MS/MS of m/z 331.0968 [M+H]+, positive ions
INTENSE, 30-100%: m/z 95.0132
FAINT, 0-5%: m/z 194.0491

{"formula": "C16H15ClN4O2", "fragments": "95.0132 C5H3O2+", "smiles": "Cc1c(Cl)cnc(N2CCN(C(=O)c3ccco3)CC2)c1C#N", "instrument": "Bruker timsTOF Pro 2", "collision_energy": "60 eV", "ccs": "175.8"}
